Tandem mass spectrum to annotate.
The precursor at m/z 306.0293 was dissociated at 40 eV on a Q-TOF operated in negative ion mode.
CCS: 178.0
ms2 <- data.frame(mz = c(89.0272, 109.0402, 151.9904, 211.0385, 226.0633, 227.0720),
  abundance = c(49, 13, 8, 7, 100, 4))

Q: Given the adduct [M-H]-, what is the neutral mass? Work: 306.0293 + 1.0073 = 307.0366 Da.
Tolerance 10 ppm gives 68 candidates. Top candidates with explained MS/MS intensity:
C9H11FN3O6P -1.2 ppm, 100%
C13H10ClN3O4 +1.9 ppm, 100%
C12H10N3O5P +2.5 ppm, 100%
Both C13H10ClN3O4 and C12H10N3O5P annotate the same product ions, yet the formula is C13H10ClN3O4 (+1.9 ppm, RDBE 10).
Fragment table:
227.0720 C12H9N3O2-, loss of CClO2
226.0633 C12H8N3O2-, loss of CHClO2
151.9904 C7H3ClNO-, loss of C6H6N2O3
109.0402 C5H5N2O-, loss of C8H4ClNO3
89.0272 C6H3N-, loss of C7H6ClN2O4
Hence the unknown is Cn1nc(C(=O)Nc2cc(Cl)cc(C(=O)O)c2)ccc1=O, corresponding to C13H10ClN3O4.
Closely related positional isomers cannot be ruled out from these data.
